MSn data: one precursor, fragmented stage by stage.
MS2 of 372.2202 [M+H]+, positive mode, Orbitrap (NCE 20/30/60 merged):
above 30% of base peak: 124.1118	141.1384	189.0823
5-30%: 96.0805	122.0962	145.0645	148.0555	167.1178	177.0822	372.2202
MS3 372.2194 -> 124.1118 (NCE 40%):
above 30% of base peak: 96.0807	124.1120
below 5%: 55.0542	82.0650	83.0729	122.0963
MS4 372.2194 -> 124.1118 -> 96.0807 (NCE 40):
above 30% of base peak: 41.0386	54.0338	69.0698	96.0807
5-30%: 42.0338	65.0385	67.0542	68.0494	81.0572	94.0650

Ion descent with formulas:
C20H27FN5O+ -(C12H13FN4O)-> C8H14N+ -(C2H4)-> C6H10N+
1. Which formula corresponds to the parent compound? C20H26FN5O
2. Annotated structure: Cc1nn(-c2ccc(F)cc2)cc1CNC(=O)NC1CCN2CCCCC12
